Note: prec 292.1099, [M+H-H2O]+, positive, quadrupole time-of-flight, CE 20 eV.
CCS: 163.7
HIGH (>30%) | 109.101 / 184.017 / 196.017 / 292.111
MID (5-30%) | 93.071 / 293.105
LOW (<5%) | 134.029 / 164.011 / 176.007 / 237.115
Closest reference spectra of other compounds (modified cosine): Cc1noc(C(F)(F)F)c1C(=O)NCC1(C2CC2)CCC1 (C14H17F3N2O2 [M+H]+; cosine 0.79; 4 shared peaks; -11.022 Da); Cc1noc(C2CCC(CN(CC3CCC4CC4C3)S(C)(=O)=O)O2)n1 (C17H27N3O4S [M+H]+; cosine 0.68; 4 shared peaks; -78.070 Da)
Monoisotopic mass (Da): 309.1123
Determine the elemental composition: C12H18F3N3OS
m/z 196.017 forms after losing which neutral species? C7H12
Any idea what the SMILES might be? CN(CC1(O)CCCCCC1)c1nc(C(F)(F)F)ns1
